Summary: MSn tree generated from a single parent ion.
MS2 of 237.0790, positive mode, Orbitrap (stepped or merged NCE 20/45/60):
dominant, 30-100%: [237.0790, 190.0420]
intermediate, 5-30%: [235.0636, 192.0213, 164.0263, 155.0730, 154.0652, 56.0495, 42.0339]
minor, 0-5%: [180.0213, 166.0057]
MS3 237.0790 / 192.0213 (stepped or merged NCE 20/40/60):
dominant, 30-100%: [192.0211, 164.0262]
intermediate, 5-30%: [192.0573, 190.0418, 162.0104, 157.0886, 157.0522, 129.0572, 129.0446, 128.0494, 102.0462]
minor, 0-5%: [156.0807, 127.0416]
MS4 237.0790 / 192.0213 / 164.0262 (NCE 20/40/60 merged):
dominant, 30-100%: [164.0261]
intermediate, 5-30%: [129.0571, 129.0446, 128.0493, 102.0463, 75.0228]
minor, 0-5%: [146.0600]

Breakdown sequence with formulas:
C12H14ClN2O+, minus C2H7N gives C10H7ClNO+, minus CO gives C9H7ClN+
{"adduct": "[M+H]+", "formula": "C12H13ClN2O", "smiles": "O=C1Nc2cc(Cl)ccc2C12CCNCC2"}
